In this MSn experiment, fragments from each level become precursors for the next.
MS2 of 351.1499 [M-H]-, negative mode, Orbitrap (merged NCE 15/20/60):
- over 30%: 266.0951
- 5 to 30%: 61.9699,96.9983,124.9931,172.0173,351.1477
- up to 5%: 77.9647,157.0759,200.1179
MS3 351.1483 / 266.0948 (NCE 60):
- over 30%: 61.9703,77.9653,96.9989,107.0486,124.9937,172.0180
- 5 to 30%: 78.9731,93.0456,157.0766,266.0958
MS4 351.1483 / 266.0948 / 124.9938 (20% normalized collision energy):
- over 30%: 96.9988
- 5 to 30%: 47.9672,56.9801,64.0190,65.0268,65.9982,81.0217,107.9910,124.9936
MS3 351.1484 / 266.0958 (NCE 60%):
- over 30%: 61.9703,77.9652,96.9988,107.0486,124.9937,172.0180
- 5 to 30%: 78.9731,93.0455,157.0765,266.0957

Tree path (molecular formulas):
C16H23N4O3S-, minus C4H7NO gives C12H16N3O2S-
formula: C16H24N4O3S
class: Prenol lipids / Monoterpenoids
smiles: CC(C)NC(=O)NS(=O)(=O)c1cnccc1NC1CC2CCC1C2
